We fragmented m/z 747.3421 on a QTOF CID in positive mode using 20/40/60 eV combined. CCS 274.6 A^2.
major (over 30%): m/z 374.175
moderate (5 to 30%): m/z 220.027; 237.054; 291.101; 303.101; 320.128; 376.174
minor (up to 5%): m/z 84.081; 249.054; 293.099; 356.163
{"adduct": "[2M+H]+", "formula": "C19H24ClN5O", "smiles": "Cc1nc(C(=O)N2CCC(NCC3CC3)CC2)nn1-c1ccc(Cl)cc1"}
